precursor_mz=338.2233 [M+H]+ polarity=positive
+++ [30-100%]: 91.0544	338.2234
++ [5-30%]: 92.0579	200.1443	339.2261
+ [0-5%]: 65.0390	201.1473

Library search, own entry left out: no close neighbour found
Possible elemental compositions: C21H27N3O (+1.8 ppm), C11H28FN9S (-3.6 ppm), C15H29F2N3O3 (-5.0 ppm), C16H33FNO3P (-6.5 ppm), C17H33ClFNO2 (-7.0 ppm); 17 CHNOPSFCl formulas within 10 ppm
Composition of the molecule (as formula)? C21H27N3O
Annotated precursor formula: C21H28N3O+
Interpret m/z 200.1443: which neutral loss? C7H10N2O
Unsaturation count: 10
SMILES: N#CC1(C(=O)NC2CC3CCC(C2)N3Cc2ccccc2)CCCC1
MS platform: Bruker timsTOF Pro 2
Collision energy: 20/40/60 eV combined
Collision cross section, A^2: 184.8
